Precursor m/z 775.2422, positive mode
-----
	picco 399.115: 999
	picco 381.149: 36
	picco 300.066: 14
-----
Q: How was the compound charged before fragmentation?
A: [2M+Na]+
Q: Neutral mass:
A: 376.1257
Q: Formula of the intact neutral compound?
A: C19H21FN2O3S
Q: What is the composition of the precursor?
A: C38H42F2N4NaO6S2+
Q: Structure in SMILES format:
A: O=S(=O)(NC1CCCC1)c1ccc(NC(=O)c2ccc(F)cc2C)cc1
Q: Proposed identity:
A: N-[4-(cyclopentylsulfamoyl)phenyl]-4-fluoro-2-methylbenzamide
Q: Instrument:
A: Bruker timsTOF Pro 2
Q: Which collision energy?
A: 20 eV
Q: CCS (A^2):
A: 280.4
